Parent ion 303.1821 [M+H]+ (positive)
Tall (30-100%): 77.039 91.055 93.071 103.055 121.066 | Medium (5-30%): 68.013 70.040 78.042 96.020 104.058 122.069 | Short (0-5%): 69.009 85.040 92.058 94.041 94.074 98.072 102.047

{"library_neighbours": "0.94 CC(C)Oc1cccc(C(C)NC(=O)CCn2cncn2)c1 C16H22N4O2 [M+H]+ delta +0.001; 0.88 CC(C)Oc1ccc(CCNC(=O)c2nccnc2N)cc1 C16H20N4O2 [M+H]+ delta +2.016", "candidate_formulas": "C8H24ClFN8O (+0.9 ppm), C16H22N4O2 (+1.8 ppm), C13H23FN4O3 (-2.0 ppm), C13H26ClF3N2 (+3.8 ppm); 16 CHNOPSFCl formulas within 10 ppm", "formula": "C16H22N4O2", "diagnostic_ions": "91.055 = benzyl/tropylium, 77.039 = phenyl", "groups": "amide, benzene ring", "name": "1-ethyl-N-{1-[4-(propan-2-yloxy)phenyl]ethyl}-1H-1,2,3-triazole-5-carboxamide", "smiles": "CCn1nncc1C(=O)NC(C)c1ccc(OC(C)C)cc1", "instrument": "Bruker timsTOF Pro 2", "collision_energy": "60 eV", "ccs": "183.7"}
